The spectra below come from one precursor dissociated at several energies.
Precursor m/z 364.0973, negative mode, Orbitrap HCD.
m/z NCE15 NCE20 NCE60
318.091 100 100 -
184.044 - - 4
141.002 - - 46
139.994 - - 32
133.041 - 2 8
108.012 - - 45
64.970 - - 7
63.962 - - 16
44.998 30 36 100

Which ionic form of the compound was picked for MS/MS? [M+HCOO]-. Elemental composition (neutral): C15H17N3O3S. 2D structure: c1ccc(CNC(=O)c2ccc(S(=O)(=O)N(C)C)cc2)nc1. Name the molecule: 4-(dimethylsulfamoyl)-N-(pyridin-2-ylmethyl)benzamide.
